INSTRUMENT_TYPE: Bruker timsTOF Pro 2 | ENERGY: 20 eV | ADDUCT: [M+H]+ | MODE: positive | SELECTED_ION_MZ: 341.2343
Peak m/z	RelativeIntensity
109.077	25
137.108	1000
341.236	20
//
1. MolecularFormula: C20H28N4O
2. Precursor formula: C20H29N4O+
3. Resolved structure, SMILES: CCn1nc(C)c(CN2CCCC(C(=O)Nc3ccccc3)C2)c1C
